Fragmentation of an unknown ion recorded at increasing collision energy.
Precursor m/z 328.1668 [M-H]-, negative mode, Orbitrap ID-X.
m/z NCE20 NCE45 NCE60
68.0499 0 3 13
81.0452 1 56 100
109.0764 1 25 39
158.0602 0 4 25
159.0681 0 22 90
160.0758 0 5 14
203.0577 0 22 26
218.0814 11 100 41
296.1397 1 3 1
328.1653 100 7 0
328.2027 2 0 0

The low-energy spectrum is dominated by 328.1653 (C18H22N3O3-), the high-energy spectrum by 81.0452 (C4H5N2-).
Fragments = 218.0814 C12H12NO3-; 203.0577 C11H9NO3-; 160.0758 C10H10NO-; 159.0681 C10H9NO-; 158.0602 C10H8NO-; 109.0764 C6H9N2-; 81.0452 C4H5N2-; 68.0499 C4H6N-
Formula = C18H23N3O3
Smiles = n1(CC)cc(C2C(C(=O)OC)=C(C)NC3=C2C(=O)CCC3)c(C)n1
